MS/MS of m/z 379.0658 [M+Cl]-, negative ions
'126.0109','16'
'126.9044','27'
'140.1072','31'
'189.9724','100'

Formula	C15H21ClN2O3S
Smiles	c1cc(S(=O)(=O)NCCC(=O)N2CCC(C)CC2)ccc1Cl
Instrument	Orbitrap ID-X
Collision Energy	NCE 60
